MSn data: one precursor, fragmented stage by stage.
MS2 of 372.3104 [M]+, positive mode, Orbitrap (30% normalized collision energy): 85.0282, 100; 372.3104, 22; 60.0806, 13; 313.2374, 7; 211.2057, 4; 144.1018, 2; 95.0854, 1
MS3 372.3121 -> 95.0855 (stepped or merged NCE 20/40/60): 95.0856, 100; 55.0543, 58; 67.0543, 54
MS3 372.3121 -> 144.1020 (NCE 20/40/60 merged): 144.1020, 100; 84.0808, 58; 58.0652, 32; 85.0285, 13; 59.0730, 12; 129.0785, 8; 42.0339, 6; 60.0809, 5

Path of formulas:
C21H42NO4+ -(C14H31NO4)-> C7H11+
C21H42NO4+ -(C14H28O2)-> C7H14NO2+
What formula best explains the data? C21H42NO4+. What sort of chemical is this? Organic nitrogen compounds > Organonitrogen compounds > Quaternary ammonium salts. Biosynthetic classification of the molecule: Fatty acids > Fatty esters. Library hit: Tetradecanoylcarnitine. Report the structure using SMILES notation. CCCCCCCCCCCCCC(=O)OC(CC(=O)O)C[N+](C)(C)C. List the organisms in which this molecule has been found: Homo sapiens.
